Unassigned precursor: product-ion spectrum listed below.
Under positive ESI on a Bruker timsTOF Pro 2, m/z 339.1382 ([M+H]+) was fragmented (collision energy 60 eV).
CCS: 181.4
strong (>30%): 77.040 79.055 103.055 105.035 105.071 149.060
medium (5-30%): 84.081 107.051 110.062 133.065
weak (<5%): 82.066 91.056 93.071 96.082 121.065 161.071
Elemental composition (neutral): C16H22N2O4S. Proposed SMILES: CC1(C)NC(=O)CCC1NS(=O)(=O)c1ccc2c(c1)CCCO2. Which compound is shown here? N-(2,2-dimethyl-6-oxopiperidin-3-yl)-3,4-dihydro-2H-1-benzopyran-6-sulfonamide.
